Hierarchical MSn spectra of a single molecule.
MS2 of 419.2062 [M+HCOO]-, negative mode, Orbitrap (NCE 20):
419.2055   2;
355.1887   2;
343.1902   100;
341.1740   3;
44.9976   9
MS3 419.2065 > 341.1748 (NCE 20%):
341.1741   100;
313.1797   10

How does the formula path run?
C23H31O7- -(C2H6O3)-> C21H25O4-
- Chemical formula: C22H30O5
- Best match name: methylprednisolone
- What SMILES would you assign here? C1=CC2(C)C(=CC1=O)C(C)CC1C2C(O)CC2(C)C1CCC2(O)C(=O)CO
